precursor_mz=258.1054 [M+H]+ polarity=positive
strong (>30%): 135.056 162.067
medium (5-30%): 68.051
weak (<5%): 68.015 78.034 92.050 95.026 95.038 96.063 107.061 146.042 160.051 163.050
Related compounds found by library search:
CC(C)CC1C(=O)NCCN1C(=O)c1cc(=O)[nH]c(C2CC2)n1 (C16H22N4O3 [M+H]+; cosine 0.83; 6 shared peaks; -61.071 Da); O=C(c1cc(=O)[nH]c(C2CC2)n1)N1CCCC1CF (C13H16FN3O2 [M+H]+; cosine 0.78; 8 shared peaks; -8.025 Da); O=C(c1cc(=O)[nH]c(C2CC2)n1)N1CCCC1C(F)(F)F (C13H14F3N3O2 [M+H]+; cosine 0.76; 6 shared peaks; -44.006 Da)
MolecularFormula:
C11H13F2N3O2
Deduce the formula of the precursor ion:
C11H14F2N3O2+
What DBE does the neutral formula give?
6
Write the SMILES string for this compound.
CC(NC(=O)c1cc(=O)[nH]c(C2CC2)n1)C(F)F
Compound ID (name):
2-cyclopropyl-N-(1,1-difluoropropan-2-yl)-6-oxo-1,6-dihydropyrimidine-4-carboxamide
Instrument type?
Bruker timsTOF Pro 2
Energy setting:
40 eV
Collision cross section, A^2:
159.6
